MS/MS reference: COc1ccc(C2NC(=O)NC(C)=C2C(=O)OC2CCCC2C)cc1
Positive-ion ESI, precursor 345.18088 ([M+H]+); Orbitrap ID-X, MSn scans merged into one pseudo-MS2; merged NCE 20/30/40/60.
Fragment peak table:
161.05982 [100](C10H9O2+) 220.09693 [99](C12H14NO3+) 202.08626 [92](C12H12NO2+) 174.09154 [65](C11H12NO+) 203.07026 [46](C12H11O3+) 345.18120 [45](C19H25N2O4+) 185.05982 [29](C12H9O2+) 246.07621 [26](C13H12NO4+) 159.08051 [19](C11H11O+) 245.09217 [18](C13H13N2O3+) 136.07581 [18](C8H10NO+) 263.10269 [17](C13H15N2O4+) 142.04119 [17] 302.17587 [16](C18H24NO3+) 131.07284 [15] 133.06480 [13](C9H9O+) 118.04119 [13](C8H6O+) 144.05710 [12] 90.04630 [12](C7H6+) 55.05428 [11](C4H7+)
